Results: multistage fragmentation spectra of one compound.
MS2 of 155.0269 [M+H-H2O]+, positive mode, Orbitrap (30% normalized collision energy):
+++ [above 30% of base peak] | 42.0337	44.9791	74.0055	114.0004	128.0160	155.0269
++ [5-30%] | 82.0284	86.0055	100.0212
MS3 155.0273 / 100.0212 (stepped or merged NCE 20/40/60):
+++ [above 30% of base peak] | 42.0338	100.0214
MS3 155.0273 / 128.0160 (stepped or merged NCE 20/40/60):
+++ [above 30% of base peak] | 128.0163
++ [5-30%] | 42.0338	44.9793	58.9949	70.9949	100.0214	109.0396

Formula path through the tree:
C6H7N2OS+, minus C2HNO gives C4H6NS+
C6H7N2OS+, minus CHN gives C5H6NOS+
FORMULA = C6H8N2O2S
SMILES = CNc1snc(C)c1C(=O)O
